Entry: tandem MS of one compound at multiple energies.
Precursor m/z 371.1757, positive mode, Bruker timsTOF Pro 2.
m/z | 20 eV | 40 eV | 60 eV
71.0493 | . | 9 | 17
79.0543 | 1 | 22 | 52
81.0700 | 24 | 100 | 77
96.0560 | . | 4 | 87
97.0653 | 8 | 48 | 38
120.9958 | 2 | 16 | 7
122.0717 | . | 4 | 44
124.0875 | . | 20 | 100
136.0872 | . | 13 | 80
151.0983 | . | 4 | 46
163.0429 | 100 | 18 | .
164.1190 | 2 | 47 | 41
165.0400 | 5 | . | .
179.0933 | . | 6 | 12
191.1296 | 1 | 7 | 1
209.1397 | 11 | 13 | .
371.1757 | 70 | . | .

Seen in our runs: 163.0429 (C6H11O3S+) tops the low-energy scan, 124.0875 (C6H10N3+) tops the high-energy scan.
1. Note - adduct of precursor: [M+H]+
2. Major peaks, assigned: 209.1397 C10H17N4O+, 179.0933 C8H11N4O+, 164.1190 C9H14N3+, 163.0429 C6H11O3S+, 151.0983 C7H11N4+, 136.0872 C7H10N3+, 124.0875 C6H10N3+, 122.0717 C6H8N3+
3. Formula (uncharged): C16H26N4O4S
4. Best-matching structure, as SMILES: CCn1nccc1N1CCCC(NS(=O)(=O)CCC2CCCO2)C1=O
